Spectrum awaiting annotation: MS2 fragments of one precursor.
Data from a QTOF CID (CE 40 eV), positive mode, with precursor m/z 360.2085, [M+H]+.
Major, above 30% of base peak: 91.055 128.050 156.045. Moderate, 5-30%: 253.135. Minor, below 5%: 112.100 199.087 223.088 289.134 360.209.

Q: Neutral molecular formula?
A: C23H25N3O
Q: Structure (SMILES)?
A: CCC1CN(C(=O)c2cncc3ccccc23)CCN1Cc1ccccc1
